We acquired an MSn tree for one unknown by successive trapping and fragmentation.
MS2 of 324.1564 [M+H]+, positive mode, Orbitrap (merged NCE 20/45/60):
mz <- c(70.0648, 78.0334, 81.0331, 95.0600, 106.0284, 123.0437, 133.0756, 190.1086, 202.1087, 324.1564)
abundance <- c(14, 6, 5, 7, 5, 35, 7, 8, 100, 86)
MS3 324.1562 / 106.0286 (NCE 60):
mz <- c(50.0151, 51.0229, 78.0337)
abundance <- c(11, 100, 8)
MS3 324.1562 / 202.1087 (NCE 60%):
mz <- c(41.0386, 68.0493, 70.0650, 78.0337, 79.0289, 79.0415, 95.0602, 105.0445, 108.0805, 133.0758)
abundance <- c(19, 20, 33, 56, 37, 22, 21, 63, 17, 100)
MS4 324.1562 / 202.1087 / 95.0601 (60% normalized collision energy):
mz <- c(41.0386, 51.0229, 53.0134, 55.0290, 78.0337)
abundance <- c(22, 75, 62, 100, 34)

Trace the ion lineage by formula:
C16H18N7O+, minus C10H14N6 gives C6H4NO+
C16H18N7O+, minus C6H6N2O gives C10H12N5+, minus C5H5N3 gives C5H7N2+
{"formula": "C16H17N7O", "smiles": "c1cc(C(=O)NCc2nnc3ccc(N4CCCC4)nn23)ccn1"}
